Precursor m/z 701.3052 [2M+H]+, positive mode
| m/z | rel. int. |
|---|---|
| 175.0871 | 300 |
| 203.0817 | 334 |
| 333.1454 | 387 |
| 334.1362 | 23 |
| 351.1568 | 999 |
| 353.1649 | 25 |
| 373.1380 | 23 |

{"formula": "C18H18N6O2", "fragments": "351.1568 C18H19N6O2+, 333.1454 C18H17N6O+, 203.0817 C11H11N2O2+, 175.0871 C10H11N2O+", "groups": "amide; pyridine; pyrrolidine", "smiles": "O=C(NCc1nnc2ccccn12)C1CCCN1C(=O)c1ccccn1", "instrument": "Bruker timsTOF Pro 2", "collision_energy": "40 eV", "ccs": "252.4"}
